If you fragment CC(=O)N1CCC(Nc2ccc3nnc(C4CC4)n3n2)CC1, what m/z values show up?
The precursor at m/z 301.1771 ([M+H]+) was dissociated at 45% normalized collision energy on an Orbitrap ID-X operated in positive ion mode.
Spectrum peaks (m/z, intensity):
mz,intensity,formula
54.0338,15,C3H4N+
56.0493,16,C3H6N+
84.0804,100,C5H10N+
176.0928,89,C8H10N5+
188.0926,30,C9H10N5+
301.1771,49,C15H21N6O+
